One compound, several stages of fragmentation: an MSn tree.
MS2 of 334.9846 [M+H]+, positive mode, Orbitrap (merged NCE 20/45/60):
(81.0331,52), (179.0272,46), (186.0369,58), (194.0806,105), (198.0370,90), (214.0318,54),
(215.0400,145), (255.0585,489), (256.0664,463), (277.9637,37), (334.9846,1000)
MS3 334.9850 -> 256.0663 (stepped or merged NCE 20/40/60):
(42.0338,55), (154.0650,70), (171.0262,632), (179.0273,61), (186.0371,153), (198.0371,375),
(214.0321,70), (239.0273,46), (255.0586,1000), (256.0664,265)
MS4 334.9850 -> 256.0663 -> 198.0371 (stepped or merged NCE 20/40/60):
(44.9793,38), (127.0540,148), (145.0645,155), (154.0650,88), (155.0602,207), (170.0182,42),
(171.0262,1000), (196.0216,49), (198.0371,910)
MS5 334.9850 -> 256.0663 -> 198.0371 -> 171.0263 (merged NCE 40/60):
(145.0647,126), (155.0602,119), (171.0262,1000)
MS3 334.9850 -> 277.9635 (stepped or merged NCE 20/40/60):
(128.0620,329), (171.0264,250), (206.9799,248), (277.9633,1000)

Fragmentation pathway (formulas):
C14H12BrN2OS+ -(Br)-> C14H12N2OS+
C14H12BrN2OS+ -(C2H3NO)-> C12H9BrNS+
Q: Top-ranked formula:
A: C14H11BrN2OS
Q: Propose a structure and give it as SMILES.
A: Cc1sc2ncn(C)c(=O)c2c1-c1ccc(Br)cc1
